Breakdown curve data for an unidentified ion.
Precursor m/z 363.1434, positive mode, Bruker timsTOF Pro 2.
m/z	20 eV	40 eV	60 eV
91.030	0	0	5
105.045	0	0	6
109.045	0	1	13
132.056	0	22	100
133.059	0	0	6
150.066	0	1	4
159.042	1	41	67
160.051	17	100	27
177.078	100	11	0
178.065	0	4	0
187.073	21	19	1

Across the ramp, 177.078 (C8H9N4O+) is the base peak at the low end and 132.056 (C7H6N3+) at the high end.
- What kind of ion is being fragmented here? [M+H]+
- what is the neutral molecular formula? C18H17F3N4O
- Structural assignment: c1(C(C)(C)NC(=O)c2ccnc3c2ncn3C)ccc(C(F)(F)F)cc1
- What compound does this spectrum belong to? 3-methyl-N-{2-[4-(trifluoromethyl)phenyl]propan-2-yl}-3H-imidazo[4,5-b]pyridine-7-carboxamide
